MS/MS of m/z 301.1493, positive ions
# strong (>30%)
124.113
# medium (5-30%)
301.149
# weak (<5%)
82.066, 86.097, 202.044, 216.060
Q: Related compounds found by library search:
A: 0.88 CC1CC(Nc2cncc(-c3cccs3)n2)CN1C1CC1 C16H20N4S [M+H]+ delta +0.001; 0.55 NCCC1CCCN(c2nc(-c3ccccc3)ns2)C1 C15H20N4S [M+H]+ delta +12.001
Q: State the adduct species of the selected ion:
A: [M+H]+
Q: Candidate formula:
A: C16H20N4S
Q: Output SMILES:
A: CC1CC(Nc2nc(-c3ccccc3)ns2)CN1C1CC1
Q: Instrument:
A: Bruker timsTOF Pro 2
Q: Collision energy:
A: 20 eV
Q: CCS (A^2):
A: 173.5
